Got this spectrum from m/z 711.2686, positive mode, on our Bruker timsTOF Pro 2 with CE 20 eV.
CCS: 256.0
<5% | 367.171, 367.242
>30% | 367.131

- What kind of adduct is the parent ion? [2M+Na]+
- MolecularFormula: C18H21ClN4O
